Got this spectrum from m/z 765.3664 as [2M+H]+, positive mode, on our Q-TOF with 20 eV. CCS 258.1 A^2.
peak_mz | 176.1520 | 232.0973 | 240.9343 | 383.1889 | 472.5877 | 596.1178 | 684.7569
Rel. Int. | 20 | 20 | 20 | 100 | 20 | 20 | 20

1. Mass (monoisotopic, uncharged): 382.1787
2. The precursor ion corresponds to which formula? C32H53N12O6S2+
3. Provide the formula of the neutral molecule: C16H26N6O3S
4. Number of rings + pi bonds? 7
5. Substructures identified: methoxy, sulfonamide, pyrazole
6. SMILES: CCc1nn(C)c(CC)c1S(=O)(=O)NC1CCCn2nc(COC)nc21
